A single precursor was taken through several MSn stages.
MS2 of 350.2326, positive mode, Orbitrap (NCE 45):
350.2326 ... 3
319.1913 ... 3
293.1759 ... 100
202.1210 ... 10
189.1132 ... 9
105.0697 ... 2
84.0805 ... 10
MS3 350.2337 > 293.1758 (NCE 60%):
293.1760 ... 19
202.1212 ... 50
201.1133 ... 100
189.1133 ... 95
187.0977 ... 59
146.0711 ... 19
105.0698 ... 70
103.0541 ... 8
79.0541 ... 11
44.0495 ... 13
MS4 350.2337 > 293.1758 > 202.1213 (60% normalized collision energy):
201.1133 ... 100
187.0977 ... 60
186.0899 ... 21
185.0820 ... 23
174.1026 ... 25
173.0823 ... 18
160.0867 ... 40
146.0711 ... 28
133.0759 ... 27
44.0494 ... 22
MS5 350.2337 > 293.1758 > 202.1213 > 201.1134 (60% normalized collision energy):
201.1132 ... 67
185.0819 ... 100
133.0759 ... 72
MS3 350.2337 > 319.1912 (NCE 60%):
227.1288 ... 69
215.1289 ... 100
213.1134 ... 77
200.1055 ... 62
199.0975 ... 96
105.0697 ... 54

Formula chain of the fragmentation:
C21H28N5+ -(C3H7N)-> C18H21N4+ -(C7H7)-> C11H14N4+ -(H)-> C11H13N4+
C21H28N5+ -(CH5N)-> C20H23N4+
ADDUCT: [M+H]+
FORMULA: C21H27N5
SMILES: c1ccccc1CCn1c(C)c(C)c2c(N3CCN(C)CC3)ncnc21
